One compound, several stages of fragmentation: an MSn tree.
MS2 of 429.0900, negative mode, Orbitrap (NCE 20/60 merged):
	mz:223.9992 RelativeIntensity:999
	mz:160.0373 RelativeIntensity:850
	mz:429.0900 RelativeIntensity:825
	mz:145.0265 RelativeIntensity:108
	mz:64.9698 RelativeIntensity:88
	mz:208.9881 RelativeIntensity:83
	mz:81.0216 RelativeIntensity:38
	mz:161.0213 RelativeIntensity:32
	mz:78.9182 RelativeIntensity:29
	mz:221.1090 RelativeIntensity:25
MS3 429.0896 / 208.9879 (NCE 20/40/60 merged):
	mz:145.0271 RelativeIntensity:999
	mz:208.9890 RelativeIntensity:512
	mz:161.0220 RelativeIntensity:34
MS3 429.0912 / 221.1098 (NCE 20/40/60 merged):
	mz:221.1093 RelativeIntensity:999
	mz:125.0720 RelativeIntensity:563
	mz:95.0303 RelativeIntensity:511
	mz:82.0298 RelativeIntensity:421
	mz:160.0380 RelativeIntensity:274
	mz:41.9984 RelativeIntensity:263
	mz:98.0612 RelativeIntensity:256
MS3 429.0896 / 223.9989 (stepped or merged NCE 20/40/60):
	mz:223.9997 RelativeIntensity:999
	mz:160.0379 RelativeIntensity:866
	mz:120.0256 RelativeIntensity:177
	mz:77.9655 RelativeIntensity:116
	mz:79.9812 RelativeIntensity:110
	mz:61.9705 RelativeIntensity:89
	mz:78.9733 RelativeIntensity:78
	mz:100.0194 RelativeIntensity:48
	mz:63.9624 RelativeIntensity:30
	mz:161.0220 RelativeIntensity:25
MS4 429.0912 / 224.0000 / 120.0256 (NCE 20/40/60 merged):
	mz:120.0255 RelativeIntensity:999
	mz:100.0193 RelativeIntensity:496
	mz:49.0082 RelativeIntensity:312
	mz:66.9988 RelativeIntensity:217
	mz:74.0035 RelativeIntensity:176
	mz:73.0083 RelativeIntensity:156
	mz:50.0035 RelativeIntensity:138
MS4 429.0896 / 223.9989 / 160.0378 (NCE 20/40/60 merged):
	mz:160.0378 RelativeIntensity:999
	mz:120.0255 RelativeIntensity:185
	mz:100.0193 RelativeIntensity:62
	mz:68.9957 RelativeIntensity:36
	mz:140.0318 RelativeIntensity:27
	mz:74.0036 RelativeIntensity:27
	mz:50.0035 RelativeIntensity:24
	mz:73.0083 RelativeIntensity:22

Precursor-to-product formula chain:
C19H17F4N2O3S-, minus C7H3F3O2S gives C12H14FN2O-
C19H17F4N2O3S-, minus C12H12FNO gives C7H5F3NO2S-, minus F2H2O2S gives C7H3FN-
Adduct:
[M-H]-
Which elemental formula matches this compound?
C19H18F4N2O3S
Please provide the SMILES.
O=C1CC(CNS(=O)(=O)c2cccc(C(F)(F)F)c2)CN1Cc1ccc(F)cc1
